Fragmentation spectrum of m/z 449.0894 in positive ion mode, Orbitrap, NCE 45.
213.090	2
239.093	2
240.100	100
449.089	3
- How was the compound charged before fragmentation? [M+H]+
- Candidate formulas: C13H15F3N10OS2 (-0.6 ppm), C20H15F3N4O3S (+1.0 ppm), C12H24Cl2F2N2O9 (-1.3 ppm), C15H24ClF6O2PS (-1.4 ppm), C13H18FN8O5PS (-4.7 ppm); 189 CHNOPSFCl formulas within 5 ppm
- Which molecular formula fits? C20H15F3N4O3S
- Which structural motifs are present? methoxy; aniline nitrogen; sulfonamide; benzene ring; imidazole; trifluoromethyl
- Structure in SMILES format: COc1ccc2nc(-c3ccc(NS(=O)(=O)c4cccc(C(F)(F)F)c4)cc3)cn2n1
